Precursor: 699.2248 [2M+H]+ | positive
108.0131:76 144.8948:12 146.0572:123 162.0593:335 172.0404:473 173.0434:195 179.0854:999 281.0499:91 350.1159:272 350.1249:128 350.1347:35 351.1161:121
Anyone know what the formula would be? C16H19N3O4S
Proposed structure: CS(=O)(=O)N1CCCC1CNC(=O)c1c[nH]c2ccccc2c1=O
Instrument: Bruker timsTOF Pro 2
Which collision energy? 60 eV
Collision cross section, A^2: 249.3
